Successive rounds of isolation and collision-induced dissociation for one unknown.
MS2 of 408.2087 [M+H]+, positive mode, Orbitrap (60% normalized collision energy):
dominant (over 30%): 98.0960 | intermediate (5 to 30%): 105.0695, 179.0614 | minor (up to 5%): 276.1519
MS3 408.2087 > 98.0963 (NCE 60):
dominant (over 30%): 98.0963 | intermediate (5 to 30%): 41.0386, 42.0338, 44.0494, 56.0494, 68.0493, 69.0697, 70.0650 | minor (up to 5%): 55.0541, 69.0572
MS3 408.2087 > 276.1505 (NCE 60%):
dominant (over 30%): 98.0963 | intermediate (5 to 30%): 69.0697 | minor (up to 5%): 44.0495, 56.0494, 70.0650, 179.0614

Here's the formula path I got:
C24H27FN3O2+ -(C18H15FN2O2)-> C6H12N+
C24H27FN3O2+ -(C9H8O)-> C15H19FN3O+
{"formula": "C24H26FN3O2", "smiles": "Cc1cccc(CC(=O)N2CCC(Cn3c(C)nc4cc(F)ccc4c3=O)CC2)c1"}
